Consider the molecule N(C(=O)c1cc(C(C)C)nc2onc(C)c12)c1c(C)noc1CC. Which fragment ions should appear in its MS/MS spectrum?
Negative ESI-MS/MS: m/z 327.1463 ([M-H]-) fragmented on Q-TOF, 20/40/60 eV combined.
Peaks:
- > 30 %: 134.061,327.147 [C17H19N4O3-],175.088 [C10H11N2O-],119.038,259.110,186.069 [C10H8N3O-],215.071
- 5–30 %: 80.051 [C5H6N-],118.030 [C7H4NO-],230.094,271.120 [C14H15N4O2-],218.083,268.134,189.067 [C10H9N2O2-],227.093 [C12H11N4O-],286.121
